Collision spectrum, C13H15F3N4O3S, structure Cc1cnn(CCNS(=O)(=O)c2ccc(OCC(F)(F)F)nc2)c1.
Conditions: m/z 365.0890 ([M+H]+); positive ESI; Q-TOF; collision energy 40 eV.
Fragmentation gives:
HIGH | 93.0215	176.0327	204.0387	239.9945
MID | 83.0609	95.0611	194.0434	283.0368
CCS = 182.2
